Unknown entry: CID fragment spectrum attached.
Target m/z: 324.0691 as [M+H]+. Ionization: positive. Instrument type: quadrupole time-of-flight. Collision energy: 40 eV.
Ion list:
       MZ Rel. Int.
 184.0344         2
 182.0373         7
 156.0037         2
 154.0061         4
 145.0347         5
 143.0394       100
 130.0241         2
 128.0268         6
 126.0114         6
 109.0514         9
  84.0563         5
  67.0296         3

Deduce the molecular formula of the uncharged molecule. C13H14ClN5OS
Annotation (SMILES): Nc1cc(N)nc(SCCC(=O)Nc2ccccc2Cl)n1
